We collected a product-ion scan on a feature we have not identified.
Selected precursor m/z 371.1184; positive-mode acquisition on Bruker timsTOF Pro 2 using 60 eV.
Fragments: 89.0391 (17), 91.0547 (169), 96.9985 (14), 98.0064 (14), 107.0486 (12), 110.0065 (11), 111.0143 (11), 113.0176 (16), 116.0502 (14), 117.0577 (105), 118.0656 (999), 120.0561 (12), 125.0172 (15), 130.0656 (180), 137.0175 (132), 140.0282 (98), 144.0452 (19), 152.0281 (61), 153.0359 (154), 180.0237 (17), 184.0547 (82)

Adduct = [M+H]+
Formula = C18H18N4O3S
Smiles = COCc1nc(Cc2noc(C3Cc4ccccc4N3C(C)=O)n2)cs1
